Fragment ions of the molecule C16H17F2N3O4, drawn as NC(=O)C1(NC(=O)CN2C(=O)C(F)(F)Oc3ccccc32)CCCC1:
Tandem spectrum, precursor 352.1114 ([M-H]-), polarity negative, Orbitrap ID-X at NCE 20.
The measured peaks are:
strong, 30-100% | 153.0663 [C7H9N2O2-], 334.1006 [C16H14F2N3O3-], 352.1111 [C16H16F2N3O4-]
medium, 5-30% | 184.0209, 198.0367 [C9H6F2NO2-], 268.1086 [C15H14N3O2-], 284.1036 [C15H14N3O3-], 302.1142 [C15H16N3O4-], 308.1212 [C15H16F2N3O2-]
weak, 0-5% | 158.0242 [C9H4NO2-], 224.0159
